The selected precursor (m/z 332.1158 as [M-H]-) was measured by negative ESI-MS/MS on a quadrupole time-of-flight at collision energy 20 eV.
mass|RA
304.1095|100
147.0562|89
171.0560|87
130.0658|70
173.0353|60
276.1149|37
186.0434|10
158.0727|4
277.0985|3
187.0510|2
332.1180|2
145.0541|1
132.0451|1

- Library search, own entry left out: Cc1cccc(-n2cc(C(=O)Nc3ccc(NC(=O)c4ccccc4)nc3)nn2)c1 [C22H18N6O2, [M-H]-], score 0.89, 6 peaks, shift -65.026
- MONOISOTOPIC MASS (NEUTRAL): 333.1226
- Which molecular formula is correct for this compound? C18H15N5O2
- Give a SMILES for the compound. Cc1cccc(-n2cc(C(=O)Nc3ccc4c(c3)C(=O)NC4)nn2)c1
